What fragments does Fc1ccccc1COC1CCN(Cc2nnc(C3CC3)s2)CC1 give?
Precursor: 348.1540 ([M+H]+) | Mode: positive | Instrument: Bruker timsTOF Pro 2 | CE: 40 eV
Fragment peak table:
high (over 30%): 109.045 | mid (5 to 30%): 98.097 / 112.076 / 222.129 | low (up to 5%): 70.066
